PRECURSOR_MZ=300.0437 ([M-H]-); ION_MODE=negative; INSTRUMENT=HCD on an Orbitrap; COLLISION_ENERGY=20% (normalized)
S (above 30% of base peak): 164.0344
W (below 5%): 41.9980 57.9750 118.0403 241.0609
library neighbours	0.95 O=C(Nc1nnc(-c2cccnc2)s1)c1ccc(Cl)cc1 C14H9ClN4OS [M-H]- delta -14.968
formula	C14H11N3O3S
fragments	164.0344 C8H6NO3-
diagnostic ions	41.9980 = cyanate
smiles	O=C(NC(=S)Nc1cccnc1)c1ccc2c(c1)OCO2
